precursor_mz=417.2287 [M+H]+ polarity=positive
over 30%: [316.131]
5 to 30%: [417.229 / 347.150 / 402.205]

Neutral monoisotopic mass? 416.2199. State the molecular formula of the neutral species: C24H32O6. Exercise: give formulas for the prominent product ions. 402.205 C23H30O6+; 347.150 C19H23O6+; 316.131 C18H20O5+. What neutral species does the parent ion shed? CH3 (a methyl radical) to 402.205. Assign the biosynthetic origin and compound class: Shikimates and Phenylpropanoids / Lignans. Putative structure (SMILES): COc1cc2c(c(OC)c1OC)-c1c(cc(OC)c(OC)c1OC)CC(C)C(C)C2. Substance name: schisandrin A. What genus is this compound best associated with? Schisandra. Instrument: Orbitrap ID-X. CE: 30% (normalized).
